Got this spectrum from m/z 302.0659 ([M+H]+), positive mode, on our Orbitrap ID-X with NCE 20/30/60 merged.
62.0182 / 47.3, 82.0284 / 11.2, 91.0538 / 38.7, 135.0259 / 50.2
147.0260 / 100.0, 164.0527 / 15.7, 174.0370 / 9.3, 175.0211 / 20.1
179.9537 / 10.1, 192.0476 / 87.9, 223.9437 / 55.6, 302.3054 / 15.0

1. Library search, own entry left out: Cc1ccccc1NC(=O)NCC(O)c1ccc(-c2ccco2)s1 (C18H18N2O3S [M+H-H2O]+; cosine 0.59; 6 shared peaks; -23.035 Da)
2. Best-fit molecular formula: C16H15NOS2
3. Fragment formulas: 192.0476 C10H10NOS+; 175.0211 C10H7OS+; 174.0370 C10H8NS+; 164.0527 C9H10NS+; 147.0260 C9H7S+; 135.0259 C8H7S+; 82.0284 C4H4NO+
4. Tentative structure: c1ccc(SC2(Sc3ccccc3)CCNC2=O)cc1
